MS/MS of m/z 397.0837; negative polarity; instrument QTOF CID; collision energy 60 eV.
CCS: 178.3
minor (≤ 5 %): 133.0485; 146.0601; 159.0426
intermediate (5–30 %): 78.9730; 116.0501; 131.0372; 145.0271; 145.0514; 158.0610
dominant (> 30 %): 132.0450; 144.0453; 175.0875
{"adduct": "[M-H]-", "formula": "C18H17F3N2O3S", "smiles": "O=C1Cc2ccccc2N1CCNS(=O)(=O)Cc1cccc(C(F)(F)F)c1", "name": "N-[2-(2-oxo-2,3-dihydro-1H-indol-1-yl)ethyl]-1-[3-(trifluoromethyl)phenyl]methanesulfonamide"}
